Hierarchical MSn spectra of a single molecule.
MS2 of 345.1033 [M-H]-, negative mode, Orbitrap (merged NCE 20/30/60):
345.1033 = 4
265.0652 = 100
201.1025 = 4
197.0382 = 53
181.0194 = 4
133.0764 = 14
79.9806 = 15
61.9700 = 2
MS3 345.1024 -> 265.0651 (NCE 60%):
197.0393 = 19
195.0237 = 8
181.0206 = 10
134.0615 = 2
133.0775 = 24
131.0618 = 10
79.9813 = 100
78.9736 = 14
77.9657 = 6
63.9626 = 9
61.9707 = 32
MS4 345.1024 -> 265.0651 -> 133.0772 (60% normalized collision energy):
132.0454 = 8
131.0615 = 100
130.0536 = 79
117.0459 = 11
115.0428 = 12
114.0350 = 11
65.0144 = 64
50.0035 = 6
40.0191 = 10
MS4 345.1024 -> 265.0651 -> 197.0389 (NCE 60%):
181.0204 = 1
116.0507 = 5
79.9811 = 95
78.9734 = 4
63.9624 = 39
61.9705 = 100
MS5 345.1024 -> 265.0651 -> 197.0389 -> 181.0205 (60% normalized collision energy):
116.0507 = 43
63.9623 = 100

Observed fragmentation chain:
C16H17N4O3S- -(C4H4N2)-> C12H13N2O3S- -(C4H4O)-> C8H9N2O2S- -(H2N)-> C8H7NO2S-
Formula: C16H18N4O3S
Smiles: O=C(C1CC1)N1CCc2ccc(S(=O)(=O)NCc3ccn[nH]3)cc21
